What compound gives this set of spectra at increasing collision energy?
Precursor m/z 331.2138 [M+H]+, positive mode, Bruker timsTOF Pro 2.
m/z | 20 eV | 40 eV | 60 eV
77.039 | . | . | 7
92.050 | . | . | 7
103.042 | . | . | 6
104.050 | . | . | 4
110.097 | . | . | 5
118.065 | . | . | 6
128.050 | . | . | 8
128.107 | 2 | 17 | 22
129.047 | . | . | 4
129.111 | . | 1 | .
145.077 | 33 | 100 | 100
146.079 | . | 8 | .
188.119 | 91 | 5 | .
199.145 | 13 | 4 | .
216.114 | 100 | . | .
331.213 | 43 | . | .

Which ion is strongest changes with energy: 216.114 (C12H14N3O+) at the low end, 145.077 (C9H9N2+) at the high end.
Question: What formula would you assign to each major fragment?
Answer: 216.114 C12H14N3O+, 199.145 C10H19N2O2+, 188.119 C11H14N3+, 145.077 C9H9N2+, 128.107 C7H14NO+
Question: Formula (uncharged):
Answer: C18H26N4O2
Question: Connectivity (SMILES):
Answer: CC1CN(C(=O)CN(C)Cc2nc3ccccc3n2C)CC(C)O1
Question: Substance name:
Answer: 1-(2,6-dimethylmorpholin-4-yl)-2-{methyl[(1-methyl-1H-1,3-benzodiazol-2-yl)methyl]amino}ethan-1-one
